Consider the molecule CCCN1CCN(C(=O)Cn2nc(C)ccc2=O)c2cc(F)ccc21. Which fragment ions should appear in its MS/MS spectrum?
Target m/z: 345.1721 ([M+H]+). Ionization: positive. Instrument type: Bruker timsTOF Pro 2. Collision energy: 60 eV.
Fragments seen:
80.050 / 4.0, 95.061 / 25.2, 96.046 / 3.5, 105.045 / 13.4, 121.041 / 3.5,
123.056 / 100.0, 151.067 / 4.9 [C8H8FN2+], 152.075 / 5.6 [C8H9FN2+], 165.083 / 3.8 [C9H10FN2+]
